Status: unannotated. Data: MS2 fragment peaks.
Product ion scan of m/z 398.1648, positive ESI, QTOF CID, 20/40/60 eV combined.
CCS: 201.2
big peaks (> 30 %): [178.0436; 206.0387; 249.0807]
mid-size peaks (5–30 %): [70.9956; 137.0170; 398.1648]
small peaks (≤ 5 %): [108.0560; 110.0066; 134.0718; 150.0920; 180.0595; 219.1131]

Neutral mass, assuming [M+H]+: 398.1648 - 1.0073 = 397.1575 Da.
Candidate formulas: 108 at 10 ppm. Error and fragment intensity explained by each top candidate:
C20H23N5O2S +0.7 ppm, 100%
C17H24FN5O3S -2.2 ppm, 100%
C15H24ClN9S +2.9 ppm, 100%
In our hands C20H23N5O2S and C15H24ClN9S covered the product ions equally; we went with C20H23N5O2S (+0.7 ppm, RDBE 12).
Which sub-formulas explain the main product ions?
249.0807 C11H13N4OS+, loss of C9H11NO
219.1131 C12H15N2O2+, loss of C8H9N3S
206.0387 C9H8N3OS+, loss of C11H16N2O
178.0436 C8H8N3S+, loss of C12H16N2O2
137.0170 C6H5N2S+, loss of C14H19N3O2
Taken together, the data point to COc1ccccc1C1CNCCN1C(=O)c1sc(-c2cnn(C)c2)nc1C (C20H23N5O2S).
